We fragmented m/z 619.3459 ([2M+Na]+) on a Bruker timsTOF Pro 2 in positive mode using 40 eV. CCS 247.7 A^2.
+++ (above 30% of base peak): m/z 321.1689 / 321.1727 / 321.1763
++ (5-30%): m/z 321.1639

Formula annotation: C17H22N4O
Give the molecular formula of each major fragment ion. 321.1689 C17H22N4NaO+
